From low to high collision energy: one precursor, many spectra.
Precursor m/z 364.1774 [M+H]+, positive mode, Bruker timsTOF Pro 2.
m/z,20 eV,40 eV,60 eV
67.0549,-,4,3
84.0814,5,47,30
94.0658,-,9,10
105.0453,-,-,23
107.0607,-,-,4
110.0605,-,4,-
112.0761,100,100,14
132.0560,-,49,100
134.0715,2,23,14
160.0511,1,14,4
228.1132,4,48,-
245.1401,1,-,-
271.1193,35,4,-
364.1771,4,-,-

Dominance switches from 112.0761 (C6H10NO+) to 132.0560 (C7H6N3+) across the collision energy range.
Formula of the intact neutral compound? C20H21N5O2. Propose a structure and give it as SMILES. c1cccc(NC(=O)N2CCC(C(=O)Nc3ccc4[nH]ncc4c3)CC2)c1.
